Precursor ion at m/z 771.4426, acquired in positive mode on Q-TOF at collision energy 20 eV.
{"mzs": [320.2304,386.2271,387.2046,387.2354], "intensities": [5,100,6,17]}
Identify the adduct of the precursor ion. [2M+H]+. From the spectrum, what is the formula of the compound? C22H28FN3O2.
